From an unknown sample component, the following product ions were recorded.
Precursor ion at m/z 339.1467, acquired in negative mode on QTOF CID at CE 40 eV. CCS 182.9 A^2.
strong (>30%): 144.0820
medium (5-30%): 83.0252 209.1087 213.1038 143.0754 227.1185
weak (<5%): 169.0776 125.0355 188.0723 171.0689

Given [M-H]-, one obtains M = 339.1467 + 1.0073 = 340.1540 Da.
Of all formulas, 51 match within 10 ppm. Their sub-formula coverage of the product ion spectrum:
C11H20N10OS -0.7 ppm, 100%
C18H20N4O3 +1.3 ppm, 100%
C13H21ClN8O +3.8 ppm, 100%
C12H21N8O2P +4.3 ppm, 100%
Tied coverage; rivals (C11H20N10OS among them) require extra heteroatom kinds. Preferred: C18H20N4O3, +1.3 ppm, RDBE 11.
Interpreting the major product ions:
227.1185 C14H15N2O-, loss of C4H4N2O2
213.1038 C13H13N2O-, loss of C5H6N2O2
209.1087 C14H13N2-, loss of C4H6N2O3
169.0776 C11H9N2-, loss of C7H10N2O3
144.0820 C10H10N-, loss of C8H9N3O3
143.0754 C10H9N-, loss of C8H10N3O3
125.0355 C5H5N2O2-, loss of C13H14N2O
83.0252 C3H3N2O-, loss of C15H16N2O2
Spectrum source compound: Cc1cc(C)c2cc(C(=O)N3CCOC(c4nnc(C)o4)C3)[nH]c2c1, C18H20N4O3.
